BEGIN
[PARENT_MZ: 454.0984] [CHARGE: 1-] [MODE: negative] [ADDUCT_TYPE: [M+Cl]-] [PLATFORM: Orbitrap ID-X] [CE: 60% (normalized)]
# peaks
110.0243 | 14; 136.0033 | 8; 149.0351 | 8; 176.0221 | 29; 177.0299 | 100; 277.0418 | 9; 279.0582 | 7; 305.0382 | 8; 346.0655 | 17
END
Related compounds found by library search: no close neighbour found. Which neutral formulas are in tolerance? C20H19F2N3O5 (-0.7 ppm), C11H21F3N7O5P (-0.9 ppm), C26H17F4N (-1.7 ppm), C14H23FN7O3PS (-3.5 ppm), C9H22ClF4N7O5 (-4.1 ppm); 95 CHNOPSFCl formulas within 5 ppm. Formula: C20H19F2N3O5. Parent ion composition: C20H19ClF2N3O5-. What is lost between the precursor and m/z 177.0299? C12H14ClF2NO2. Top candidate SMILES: CC1CCOC2Cn3cc(C(=O)NCc4ccc(F)cc4F)c(=O)c(O)c3C(=O)N12. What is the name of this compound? Dolutegravir.
